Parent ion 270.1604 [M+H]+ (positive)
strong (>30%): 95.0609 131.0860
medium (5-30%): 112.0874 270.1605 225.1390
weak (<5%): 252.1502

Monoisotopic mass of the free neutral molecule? 269.1528
Candidate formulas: C8H21ClFN7 (+0.1 ppm), C16H19N3O (+1.2 ppm), C13H20FN3O2 (-3.1 ppm); 13 CHNOPSFCl formulas within 10 ppm
What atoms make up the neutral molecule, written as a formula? C16H19N3O
What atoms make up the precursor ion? C16H20N3O+
Fragmentation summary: 131.0860 C10H11+, 112.0874 C5H10N3+, 95.0609 C5H7N2+
Compound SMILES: Cn1ccc(CNC(=O)C2CCc3ccccc3C2)n1
Instrument: Bruker timsTOF Pro 2
Collision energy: 20 eV
Collision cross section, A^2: 163.2
